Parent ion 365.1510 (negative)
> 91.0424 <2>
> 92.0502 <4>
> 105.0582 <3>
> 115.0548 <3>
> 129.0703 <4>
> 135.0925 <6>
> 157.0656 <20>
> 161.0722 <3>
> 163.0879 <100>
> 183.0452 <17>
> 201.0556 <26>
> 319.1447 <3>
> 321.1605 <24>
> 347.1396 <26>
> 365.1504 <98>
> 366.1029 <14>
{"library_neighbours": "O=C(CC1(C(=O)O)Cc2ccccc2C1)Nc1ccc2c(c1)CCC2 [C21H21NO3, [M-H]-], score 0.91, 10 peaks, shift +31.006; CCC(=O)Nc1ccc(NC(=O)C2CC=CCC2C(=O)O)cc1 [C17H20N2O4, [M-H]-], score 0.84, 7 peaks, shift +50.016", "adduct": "[M-H]-", "formula": "C21H22N2O4", "fragments": "347.1396 C21H19N2O3-; 321.1605 C20H21N2O2-; 201.0556 C12H9O3-; 183.0452 C12H7O2-; 163.0879 C9H11N2O-; 157.0656 C11H9O-; 135.0925 C8H11N2-; 92.0502 C6H6N-", "smiles": "CN(C)C(=O)c1cccc(NC(=O)CC2(C(=O)O)Cc3ccccc3C2)c1", "name": "2-({[3-(dimethylcarbamoyl)phenyl]carbamoyl}methyl)-2,3-dihydro-1H-indene-2-carboxylic acid", "instrument": "Bruker timsTOF Pro 2", "collision_energy": "stepped 20/40/60 eV", "ccs": "195.3"}
